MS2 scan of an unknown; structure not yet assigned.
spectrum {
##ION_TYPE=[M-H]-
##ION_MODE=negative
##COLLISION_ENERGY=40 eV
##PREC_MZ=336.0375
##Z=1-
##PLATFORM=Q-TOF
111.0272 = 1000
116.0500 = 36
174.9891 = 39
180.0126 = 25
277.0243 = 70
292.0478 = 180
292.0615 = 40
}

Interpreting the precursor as [M-H]- gives M = 336.0375 + 1.0073, i.e. 337.0448 Da.
Of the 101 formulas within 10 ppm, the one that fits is C15H15NO4S2 (+1.6 ppm, RDBE 9).
Main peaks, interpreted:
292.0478 C14H14NO2S2-, loss of carbon dioxide (CO2)
277.0243 C13H11NO2S2-, loss of C2H3O2
174.9891 C6H7O2S2-, loss of C9H7NO2
116.0500 C8H6N-, loss of C7H8O4S2
111.0272 C6H7S-, loss of C9H7NO4S
Matched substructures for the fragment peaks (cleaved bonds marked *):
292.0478 *C1CN(S(=O)(=O)c2ccc(CC)s2)c2ccccc21
277.0243 *Cc1ccc(S(=O)(=O)N2CC(*)c3ccccc32)s1
174.9891 *S(=O)(=O)c1ccc(CC)s1
116.0500 *C1CN(*)c2ccccc21
Formula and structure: C15H15NO4S2; CCc1ccc(S(=O)(=O)N2CC(C(=O)O)c3ccccc32)s1
